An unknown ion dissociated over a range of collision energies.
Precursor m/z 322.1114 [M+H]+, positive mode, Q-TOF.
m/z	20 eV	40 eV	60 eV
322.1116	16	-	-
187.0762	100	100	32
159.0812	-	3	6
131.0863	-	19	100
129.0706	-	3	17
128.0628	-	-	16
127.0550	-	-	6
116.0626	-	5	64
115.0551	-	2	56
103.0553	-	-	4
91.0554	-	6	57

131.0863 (C10H11+) becomes the base peak at high energy, while 187.0762 (C12H11O2+) holds that role at low energy.
Product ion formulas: 187.0762 C12H11O2+, 131.0863 C10H11+, 129.0706 C10H9+, 128.0628 C10H8+, 116.0626 C9H8+, 115.0551 C9H7+
Molecular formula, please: C16H19NO4S
Assigned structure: Cc1ccc(C)c2c(C)c(C(=O)N3CC(S(C)(=O)=O)C3)oc12
